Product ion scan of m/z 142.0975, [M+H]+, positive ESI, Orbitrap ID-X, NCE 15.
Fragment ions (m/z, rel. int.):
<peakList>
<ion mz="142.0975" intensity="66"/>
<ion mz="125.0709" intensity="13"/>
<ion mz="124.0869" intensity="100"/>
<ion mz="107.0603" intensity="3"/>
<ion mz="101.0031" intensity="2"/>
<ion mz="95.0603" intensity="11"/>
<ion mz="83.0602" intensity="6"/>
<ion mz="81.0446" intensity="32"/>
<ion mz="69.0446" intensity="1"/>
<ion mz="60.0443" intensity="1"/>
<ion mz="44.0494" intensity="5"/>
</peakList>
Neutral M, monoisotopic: 141.0902
Best-fit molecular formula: C6H11N3O
Main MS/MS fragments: 125.0709 C6H9N2O+, 124.0869 C6H10N3+, 95.0603 C5H7N2+, 83.0602 C4H7N2+, 81.0446 C4H5N2+, 44.0494 C2H6N+
Structure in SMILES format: c1ncc(CC(N)CO)[nH]1
Substance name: L-histidinol
Reported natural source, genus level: Phaseolus
